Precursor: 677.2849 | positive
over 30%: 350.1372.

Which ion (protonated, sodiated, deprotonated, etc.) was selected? [2M+Na]+. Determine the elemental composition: C19H21NO4. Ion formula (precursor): C38H42N2NaO8+. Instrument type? Bruker timsTOF Pro 2. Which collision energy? stepped 20/40/60 eV. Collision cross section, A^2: 260.7.
